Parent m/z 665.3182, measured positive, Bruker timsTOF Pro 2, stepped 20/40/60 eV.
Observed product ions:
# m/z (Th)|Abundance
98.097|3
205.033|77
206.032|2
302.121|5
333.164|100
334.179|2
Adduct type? [2M+H]+
Monoisotopic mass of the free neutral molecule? 332.1558
Composition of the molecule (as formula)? C18H24N2O2S
Double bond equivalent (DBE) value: 8
Can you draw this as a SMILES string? CNCC1CCN(C(=O)c2sc3ccc(OC)cc3c2C)CC1
Identity: {[1-(5-methoxy-3-methyl-1-benzothiophene-2-carbonyl)piperidin-4-yl]methyl}(methyl)amine
